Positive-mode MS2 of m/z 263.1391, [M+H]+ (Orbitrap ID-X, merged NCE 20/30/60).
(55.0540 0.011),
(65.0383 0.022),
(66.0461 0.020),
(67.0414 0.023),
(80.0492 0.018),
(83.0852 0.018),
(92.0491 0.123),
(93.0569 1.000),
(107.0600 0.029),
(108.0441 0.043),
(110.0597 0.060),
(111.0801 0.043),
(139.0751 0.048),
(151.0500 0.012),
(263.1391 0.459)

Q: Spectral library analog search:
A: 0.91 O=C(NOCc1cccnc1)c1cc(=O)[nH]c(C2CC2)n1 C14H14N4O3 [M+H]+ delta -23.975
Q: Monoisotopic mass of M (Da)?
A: 262.1317
Q: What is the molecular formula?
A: C14H18N2O3
Q: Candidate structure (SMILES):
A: O=C(NOCc1cccnc1)C12CCCC1OCC2
